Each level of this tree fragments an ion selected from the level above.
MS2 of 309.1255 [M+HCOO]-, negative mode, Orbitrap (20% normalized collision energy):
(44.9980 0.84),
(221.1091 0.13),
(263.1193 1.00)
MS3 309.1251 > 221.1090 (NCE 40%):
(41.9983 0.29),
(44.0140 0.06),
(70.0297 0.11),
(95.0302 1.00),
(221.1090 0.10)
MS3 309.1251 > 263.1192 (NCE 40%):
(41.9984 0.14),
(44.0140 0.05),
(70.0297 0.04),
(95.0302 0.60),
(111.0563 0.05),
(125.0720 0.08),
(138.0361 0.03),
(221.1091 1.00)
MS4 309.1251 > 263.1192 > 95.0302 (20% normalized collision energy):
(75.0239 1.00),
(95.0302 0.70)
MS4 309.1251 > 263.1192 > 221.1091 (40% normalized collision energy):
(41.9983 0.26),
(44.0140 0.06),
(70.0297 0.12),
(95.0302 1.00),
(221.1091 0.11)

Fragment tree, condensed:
C15H18FN2O4- -(C3H4O3)-> C12H14FN2O-
C15H18FN2O4- -(CH2O2)-> C14H16FN2O2- -(C8H12N2O2)-> C6H4F-
C15H18FN2O4- -(CH2O2)-> C14H16FN2O2- -(C2H2O)-> C12H14FN2O-
FORMULA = C14H17FN2O2
SMILES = CC(=O)N1CCC(NC(=O)c2ccc(F)cc2)CC1
